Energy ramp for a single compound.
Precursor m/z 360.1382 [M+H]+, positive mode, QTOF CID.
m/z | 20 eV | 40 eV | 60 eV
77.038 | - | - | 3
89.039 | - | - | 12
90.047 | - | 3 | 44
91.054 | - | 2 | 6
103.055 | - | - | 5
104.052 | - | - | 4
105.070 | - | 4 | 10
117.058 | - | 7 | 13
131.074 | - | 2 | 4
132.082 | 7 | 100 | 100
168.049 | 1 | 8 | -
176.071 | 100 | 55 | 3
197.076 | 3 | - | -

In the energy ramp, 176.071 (C10H10NO2+) starts as the base peak and 132.082 (C9H10N+) ends as it.
Q: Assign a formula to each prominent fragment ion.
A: 176.071 C10H10NO2+; 132.082 C9H10N+; 117.058 C8H7N+; 90.047 C7H6+; 89.039 C7H5+
Q: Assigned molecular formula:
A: C18H21N3O3S
Q: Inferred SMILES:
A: CC(C)Cc1nc(C(=O)NCc2ccc(N3CCOC3=O)cc2)cs1
